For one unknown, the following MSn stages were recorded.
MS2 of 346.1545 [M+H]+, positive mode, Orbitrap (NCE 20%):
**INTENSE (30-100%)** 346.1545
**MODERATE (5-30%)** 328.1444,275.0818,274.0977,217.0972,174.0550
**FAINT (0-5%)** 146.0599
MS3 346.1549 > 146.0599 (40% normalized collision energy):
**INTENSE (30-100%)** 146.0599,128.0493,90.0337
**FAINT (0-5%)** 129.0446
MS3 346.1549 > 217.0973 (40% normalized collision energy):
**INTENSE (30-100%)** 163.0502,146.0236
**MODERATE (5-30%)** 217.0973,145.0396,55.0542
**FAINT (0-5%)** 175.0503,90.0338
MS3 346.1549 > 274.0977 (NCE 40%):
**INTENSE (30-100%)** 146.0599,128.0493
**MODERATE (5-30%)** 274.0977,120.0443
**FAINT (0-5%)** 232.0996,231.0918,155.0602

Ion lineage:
C21H20N3O2+ -(C12H12N2O)-> C9H8NO+
C21H20N3O2+ -(C9H7N)-> C12H13N2O2+
C21H20N3O2+ -(C4H8O)-> C17H12N3O+
{"formula": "C21H19N3O2", "smiles": "CCC1COC(c2ccccc2NC(=O)c2ccc3ccccc3n2)=N1"}
